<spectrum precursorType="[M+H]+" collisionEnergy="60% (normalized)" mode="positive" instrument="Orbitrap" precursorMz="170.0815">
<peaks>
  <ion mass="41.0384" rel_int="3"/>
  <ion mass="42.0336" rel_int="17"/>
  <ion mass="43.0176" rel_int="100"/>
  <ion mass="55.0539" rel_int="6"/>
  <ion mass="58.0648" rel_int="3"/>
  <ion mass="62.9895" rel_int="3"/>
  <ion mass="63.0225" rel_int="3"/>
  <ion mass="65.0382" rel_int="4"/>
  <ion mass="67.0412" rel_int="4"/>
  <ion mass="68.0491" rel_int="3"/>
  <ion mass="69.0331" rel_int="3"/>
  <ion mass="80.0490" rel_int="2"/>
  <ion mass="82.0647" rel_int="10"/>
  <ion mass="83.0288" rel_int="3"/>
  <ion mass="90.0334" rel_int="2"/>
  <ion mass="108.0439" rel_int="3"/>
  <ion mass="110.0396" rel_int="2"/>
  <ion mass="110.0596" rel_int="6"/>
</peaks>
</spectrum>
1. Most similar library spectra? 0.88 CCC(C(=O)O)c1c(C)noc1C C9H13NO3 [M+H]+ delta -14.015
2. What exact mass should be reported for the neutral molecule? 169.0739
3. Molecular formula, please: C8H11NO3
4. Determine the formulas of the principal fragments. 110.0596 C6H8NO+, 82.0647 C5H8N+, 68.0491 C4H6N+, 67.0412 C4H5N+, 43.0176 C2H3O+
5. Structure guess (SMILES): Cc1noc(C)c1C(C)C(=O)O
